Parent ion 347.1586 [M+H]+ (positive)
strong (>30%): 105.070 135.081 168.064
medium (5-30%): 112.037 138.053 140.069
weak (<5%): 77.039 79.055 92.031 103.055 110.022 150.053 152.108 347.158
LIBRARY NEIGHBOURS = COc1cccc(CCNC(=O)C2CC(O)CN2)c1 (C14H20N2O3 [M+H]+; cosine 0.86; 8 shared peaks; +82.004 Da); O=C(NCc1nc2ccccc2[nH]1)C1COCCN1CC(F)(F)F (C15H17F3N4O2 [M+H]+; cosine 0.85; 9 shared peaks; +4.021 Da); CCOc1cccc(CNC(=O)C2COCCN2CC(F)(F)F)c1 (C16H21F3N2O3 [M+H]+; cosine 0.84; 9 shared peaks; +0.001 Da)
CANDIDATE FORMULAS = C11H27FN4O3S2 (+1.3 ppm), C21H27ClS (-2.5 ppm), C16H21F3N2O3 (+2.6 ppm), C14H18F4N6 (-4.6 ppm), C14H29F2O3PS (-8.6 ppm); 67 CHNOPSFCl formulas within 10 ppm
FORMULA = C16H21F3N2O3
FRAGMENTS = 168.064 C6H9F3NO+; 140.069 C5H9F3N+; 135.081 C9H11O+; 112.037 C3H5F3N+; 105.070 C8H9+
RDBE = 6
GROUPS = amide; methoxy; tertiary amine; benzene ring; morpholine; trifluoromethyl
SMILES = COc1c(C)cccc1CNC(=O)C1COCCN1CC(F)(F)F
NAME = N-[(2-methoxy-3-methylphenyl)methyl]-4-(2,2,2-trifluoroethyl)morpholine-3-carboxamide
INSTRUMENT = Bruker timsTOF Pro 2
COLLISION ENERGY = stepped 20/40/60 eV
CCS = 173.7
